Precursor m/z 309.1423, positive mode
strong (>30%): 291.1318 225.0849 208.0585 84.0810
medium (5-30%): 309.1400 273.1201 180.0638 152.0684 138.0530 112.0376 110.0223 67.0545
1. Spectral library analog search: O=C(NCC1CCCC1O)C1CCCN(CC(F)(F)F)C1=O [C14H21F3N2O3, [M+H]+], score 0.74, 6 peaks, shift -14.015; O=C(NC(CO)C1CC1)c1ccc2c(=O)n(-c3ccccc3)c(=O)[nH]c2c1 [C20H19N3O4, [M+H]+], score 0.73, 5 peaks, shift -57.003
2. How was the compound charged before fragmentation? [M+H]+
3. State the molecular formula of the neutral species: C13H19F3N2O3
4. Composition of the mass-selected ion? C13H20F3N2O3+
5. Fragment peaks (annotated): 291.1318 C13H18F3N2O2+, 225.0849 C8H12F3N2O2+, 208.0585 C8H9F3NO2+, 152.0684 C6H9F3N+, 84.0810 C5H10N+
6. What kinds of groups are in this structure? amide, lactam, alcohol, trifluoromethyl
7. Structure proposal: C1(C(=O)NC2CC(C)(O)C2)CCCN(CC(F)(F)F)C1=O
8. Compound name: 2-oxo-N-[(1r,3s)-3-hydroxy-3-methylcyclobutyl]-1-(2,2,2-trifluoroethyl)piperidine-3-carboxamide
9. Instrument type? Bruker timsTOF Pro 2
10. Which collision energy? 20/40/60 eV combined
11. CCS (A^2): 165.6
